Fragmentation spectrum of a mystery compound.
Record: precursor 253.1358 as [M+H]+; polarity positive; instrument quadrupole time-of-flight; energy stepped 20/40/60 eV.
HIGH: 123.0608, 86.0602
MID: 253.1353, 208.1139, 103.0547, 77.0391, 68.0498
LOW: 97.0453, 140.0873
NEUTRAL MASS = 252.1274
FRAGMENTS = 208.1139 C12H15FNO+; 123.0608 C8H8F+; 86.0602 C4H8NO+
NEUTRAL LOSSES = CH3NO (formamide (or NH3 + CO)) to 208.1139
FORMULA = C13H17FN2O2
RDBE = 6
GROUPS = amide, alcohol, secondary amine, benzene ring, pyrrolidine, aryl fluoride
SMILES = Cc1cc(CNC(=O)C2CC(O)CN2)ccc1F
